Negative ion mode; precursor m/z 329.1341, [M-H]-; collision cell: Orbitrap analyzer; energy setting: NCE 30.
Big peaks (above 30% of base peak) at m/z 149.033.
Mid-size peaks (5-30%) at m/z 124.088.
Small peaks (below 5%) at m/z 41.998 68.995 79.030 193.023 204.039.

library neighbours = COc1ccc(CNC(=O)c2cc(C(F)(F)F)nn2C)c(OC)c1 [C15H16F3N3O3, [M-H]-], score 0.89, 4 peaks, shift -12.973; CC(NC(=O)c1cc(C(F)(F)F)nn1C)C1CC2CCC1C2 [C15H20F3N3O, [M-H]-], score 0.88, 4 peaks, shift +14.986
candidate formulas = C13H17F3N6O (-0.7 ppm), C11H22N8S2 (+1.5 ppm), C12H21F3N2O5 (+3.4 ppm), C13H28FO4PS (-4.9 ppm); 29 CHNOPSFCl formulas within 5 ppm
formula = C13H17F3N6O
fragments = 204.039 C7H5F3N3O-, 149.033 C5H4F3N2-, 124.088 C6H10N3-, 79.030 C4H3N2-
name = 3-(3-ethyl-1-methyl-1H-pyrazol-4-yl)-1-{[1-methyl-3-(trifluoromethyl)-1H-pyrazol-5-yl]methyl}urea
smiles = CCc1nn(C)cc1NC(=O)NCc1cc(C(F)(F)F)nn1C
